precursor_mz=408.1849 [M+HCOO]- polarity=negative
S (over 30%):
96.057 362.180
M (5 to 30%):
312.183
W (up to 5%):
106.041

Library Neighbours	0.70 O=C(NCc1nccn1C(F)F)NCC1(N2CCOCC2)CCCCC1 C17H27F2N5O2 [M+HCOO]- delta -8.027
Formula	C18H23F2N5O
Fragments	362.180 C18H22F2N5O-, 312.183 C17H22N5O-, 96.057 C4H6N3-
Smiles	O=C(NCc1nccn1C(F)F)NC1CCCN(Cc2ccccc2)C1
Instrument	Bruker timsTOF Pro 2
Collision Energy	stepped 20/40/60 eV
Ccs	199.3
